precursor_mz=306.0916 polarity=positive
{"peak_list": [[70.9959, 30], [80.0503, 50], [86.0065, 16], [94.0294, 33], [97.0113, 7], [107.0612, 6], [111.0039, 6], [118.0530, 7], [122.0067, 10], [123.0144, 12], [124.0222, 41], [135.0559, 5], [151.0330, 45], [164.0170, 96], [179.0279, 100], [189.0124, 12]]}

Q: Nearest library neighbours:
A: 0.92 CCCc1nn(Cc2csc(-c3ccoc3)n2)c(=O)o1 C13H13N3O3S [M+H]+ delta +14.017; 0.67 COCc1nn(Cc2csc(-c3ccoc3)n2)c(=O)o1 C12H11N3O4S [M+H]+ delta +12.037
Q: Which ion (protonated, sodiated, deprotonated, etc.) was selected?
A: [M+H]+
Q: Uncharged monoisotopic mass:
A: 305.0834
Q: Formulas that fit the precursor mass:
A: C14H15N3O3S (+3.0 ppm), C11H14ClF2N5O (-3.8 ppm), C13H17ClFNO4 (+4.3 ppm), C10H19Cl2F2N3O (-9.8 ppm); 53 CHNOPSFCl formulas within 10 ppm
Q: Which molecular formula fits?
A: C14H15N3O3S
Q: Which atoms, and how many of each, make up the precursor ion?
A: C14H16N3O3S+
Q: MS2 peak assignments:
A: 164.0170 C8H6NOS+, 124.0222 C6H6NS+, 123.0144 C6H5NS+, 122.0067 C6H4NS+, 86.0065 C3H4NS+
Q: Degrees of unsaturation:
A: 9
Q: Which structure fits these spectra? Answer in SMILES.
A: CC(C)(C)c1nn(Cc2csc(-c3ccoc3)n2)c(=O)o1
Q: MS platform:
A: Bruker timsTOF Pro 2
Q: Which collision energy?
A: 40 eV
Q: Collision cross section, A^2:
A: 171.8
